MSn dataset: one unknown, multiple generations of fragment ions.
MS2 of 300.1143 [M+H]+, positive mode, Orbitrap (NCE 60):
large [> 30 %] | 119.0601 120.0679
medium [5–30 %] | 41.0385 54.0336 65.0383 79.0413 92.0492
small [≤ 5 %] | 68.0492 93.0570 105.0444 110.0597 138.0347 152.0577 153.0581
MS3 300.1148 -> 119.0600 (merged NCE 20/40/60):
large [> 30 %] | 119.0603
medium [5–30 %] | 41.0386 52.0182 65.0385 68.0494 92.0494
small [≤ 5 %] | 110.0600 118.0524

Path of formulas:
C16H15FN3O2+ -(C9H8FNO2)-> C7H7N2+
- What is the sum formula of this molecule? C16H14FN3O2
- Translate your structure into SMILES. c1(F)cccc2c1N(C(=O)c1ccnc(C3CC3)n1)CCO2
